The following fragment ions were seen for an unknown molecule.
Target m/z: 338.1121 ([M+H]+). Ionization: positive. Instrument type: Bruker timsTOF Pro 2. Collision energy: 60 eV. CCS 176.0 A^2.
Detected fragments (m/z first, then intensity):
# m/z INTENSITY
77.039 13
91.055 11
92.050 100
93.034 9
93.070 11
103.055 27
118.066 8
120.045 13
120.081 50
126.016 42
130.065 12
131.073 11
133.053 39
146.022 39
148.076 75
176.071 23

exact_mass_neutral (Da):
337.1038
Ion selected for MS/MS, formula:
C16H15F3N3O2+
Which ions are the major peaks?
176.071 C10H10NO2+; 146.022 C6H3F3N+; 131.073 C9H9N+; 130.065 C9H8N+; 120.045 C7H6NO+
Label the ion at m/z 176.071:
C10H10NO2+
Loss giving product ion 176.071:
C6H5F3N2
Molecular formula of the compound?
C16H14F3N3O2
From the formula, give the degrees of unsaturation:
10
Does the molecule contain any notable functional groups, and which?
amide, benzene ring, pyridine, trifluoromethyl
Inferred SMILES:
CCC(=O)Nc1cccc(C(=O)Nc2cccc(C(F)(F)F)n2)c1
